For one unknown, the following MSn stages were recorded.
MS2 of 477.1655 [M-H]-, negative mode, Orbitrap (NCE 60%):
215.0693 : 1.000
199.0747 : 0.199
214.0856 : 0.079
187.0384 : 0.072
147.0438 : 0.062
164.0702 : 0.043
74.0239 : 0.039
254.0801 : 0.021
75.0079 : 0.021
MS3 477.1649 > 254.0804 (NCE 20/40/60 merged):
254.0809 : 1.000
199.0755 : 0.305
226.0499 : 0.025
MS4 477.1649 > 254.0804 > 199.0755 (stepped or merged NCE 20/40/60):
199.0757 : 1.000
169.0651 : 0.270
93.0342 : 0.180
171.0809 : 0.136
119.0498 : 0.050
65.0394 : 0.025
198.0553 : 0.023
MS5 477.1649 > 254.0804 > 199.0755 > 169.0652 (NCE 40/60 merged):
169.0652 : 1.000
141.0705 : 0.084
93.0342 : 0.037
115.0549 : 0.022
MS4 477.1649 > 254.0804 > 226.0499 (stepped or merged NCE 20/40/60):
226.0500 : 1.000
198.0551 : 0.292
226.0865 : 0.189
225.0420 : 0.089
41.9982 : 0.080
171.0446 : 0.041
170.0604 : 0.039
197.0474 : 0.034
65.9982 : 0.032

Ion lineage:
C26H25N2O7- -(C11H13NO4)-> C15H12NO3- -(C2HNO)-> C13H11O2- -(CH2O)-> C12H9O-
C26H25N2O7- -(C11H13NO4)-> C15H12NO3- -(C2H4)-> C13H8NO3-
Formula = C26H26N2O7
Name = EiM07-17378
Smiles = O=C(COc1ccc2c3c(c(=O)oc2c1)CCCC3)NCC(=O)NC(Cc1ccccc1)C(=O)O
